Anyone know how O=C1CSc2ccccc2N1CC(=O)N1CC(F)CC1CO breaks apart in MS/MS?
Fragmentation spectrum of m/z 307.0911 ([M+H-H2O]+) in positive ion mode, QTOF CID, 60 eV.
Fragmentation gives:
77.0378: 6
79.0534: 5
82.0648: 11
89.0395: 7
101.0575: 3
104.0506: 5
106.0644: 9
109.0105: 48
116.0496: 8
117.0575: 100
123.0245: 3
123.0278: 3
148.0192: 6
148.0231: 6
149.0308: 3
149.0339: 3
150.0369: 55
154.0643: 2
174.0281: 3
Ion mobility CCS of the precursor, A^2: 162.9
